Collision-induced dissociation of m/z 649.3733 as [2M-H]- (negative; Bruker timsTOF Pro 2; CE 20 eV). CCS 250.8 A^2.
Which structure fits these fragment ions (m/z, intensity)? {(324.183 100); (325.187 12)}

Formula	C18H23N5O
Fragments	324.183 C18H22N5O-
Smiles	Cc1n[nH]c(CNC(=O)NC2C3CCC2Cc2ccccc2C3)n1
